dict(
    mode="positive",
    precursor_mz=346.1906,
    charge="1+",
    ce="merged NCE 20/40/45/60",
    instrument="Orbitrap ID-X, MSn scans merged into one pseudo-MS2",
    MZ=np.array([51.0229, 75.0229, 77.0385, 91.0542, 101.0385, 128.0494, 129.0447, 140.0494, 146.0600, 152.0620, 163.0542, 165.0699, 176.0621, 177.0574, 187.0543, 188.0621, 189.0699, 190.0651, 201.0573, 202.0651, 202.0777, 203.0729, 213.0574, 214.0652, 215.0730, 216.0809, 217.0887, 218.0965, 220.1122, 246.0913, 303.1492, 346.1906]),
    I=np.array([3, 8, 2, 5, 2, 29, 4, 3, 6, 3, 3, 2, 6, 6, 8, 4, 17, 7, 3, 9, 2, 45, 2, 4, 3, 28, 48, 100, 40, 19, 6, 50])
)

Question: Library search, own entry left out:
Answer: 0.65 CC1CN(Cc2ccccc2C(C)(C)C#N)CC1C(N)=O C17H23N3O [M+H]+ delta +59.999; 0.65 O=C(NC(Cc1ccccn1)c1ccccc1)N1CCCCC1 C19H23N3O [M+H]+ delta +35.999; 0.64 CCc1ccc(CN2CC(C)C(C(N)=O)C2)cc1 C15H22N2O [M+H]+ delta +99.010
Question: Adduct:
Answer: [M+H]+
Question: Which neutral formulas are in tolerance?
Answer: C12H29FN3O5P (+1.3 ppm), C9H28ClN9OS (+2.1 ppm), C22H23N3O (-2.3 ppm), C14H25ClFN7 (-3.1 ppm); 18 CHNOPSFCl formulas within 5 ppm
Question: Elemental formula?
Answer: C22H23N3O
Question: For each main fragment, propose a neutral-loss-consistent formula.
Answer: 218.0965 C16H12N+; 217.0887 C16H11N+; 203.0729 C15H9N+
Question: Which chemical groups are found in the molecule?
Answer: amide, tertiary amine, benzene ring, pyridine, piperazine
Question: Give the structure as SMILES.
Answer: Cc1cccc(-c2cc(C(=O)N3CCN(C)CC3)c3ccccc3n2)c1
